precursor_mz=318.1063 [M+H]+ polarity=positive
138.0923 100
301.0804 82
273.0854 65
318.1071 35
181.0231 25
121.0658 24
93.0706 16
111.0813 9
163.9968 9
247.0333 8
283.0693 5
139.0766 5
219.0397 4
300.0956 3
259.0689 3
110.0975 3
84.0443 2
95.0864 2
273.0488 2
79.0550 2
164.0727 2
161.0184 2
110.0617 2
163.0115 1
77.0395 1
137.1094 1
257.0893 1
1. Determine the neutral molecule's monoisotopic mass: 317.0987
2. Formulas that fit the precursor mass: C13H14F3N3O3 (+0.9 ppm), C11H16F5N3S (+1.6 ppm), C11H19N5O2S2 (+3.2 ppm), C8H18ClF2N7S (-3.4 ppm); 53 CHNOPSFCl formulas within 10 ppm
3. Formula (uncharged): C13H14F3N3O3
4. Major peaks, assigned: 301.0804 C13H12F3N2O3+, 273.0854 C12H12F3N2O2+, 181.0231 C5H4F3N2O2+, 163.9968 C5HF3NO2+, 111.0813 C7H11O+
5. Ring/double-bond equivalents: 7
6. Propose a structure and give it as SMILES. o1cnc(C(=O)NC2CCC(=O)NC2C2CC2)c1C(F)(F)F
7. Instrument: Bruker timsTOF Pro 2
8. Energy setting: 20 eV
9. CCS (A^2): 169.9
